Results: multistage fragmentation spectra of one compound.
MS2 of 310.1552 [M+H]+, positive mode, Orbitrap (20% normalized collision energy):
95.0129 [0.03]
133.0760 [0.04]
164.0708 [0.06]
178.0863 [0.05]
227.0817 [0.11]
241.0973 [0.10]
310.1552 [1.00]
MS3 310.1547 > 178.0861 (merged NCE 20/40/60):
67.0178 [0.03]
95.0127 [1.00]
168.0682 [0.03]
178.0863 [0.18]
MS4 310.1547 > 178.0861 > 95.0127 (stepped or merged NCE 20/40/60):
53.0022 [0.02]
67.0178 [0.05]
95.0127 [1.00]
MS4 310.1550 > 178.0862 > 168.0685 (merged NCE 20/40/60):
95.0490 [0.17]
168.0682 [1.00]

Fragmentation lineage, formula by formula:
C18H20N3O2+ -(C8H8N2)-> C10H12NO2+ -(C5H9N)-> C5H3O2+
1. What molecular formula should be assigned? C18H19N3O2
2. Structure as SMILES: Cn1c(C2CCCCN2C(=O)c2ccco2)nc2ccccc21
